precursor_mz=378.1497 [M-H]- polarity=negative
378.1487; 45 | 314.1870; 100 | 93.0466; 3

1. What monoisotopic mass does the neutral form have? 379.1566
2. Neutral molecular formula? C18H25N3O4S
3. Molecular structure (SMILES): CC1(C)CN(C(=O)c2ccc(S(N)(=O)=O)nc2)CC2(CC3CCC2C3)O1
4. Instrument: Bruker timsTOF Pro 2
5. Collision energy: stepped 20/40/60 eV
6. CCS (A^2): 197.8
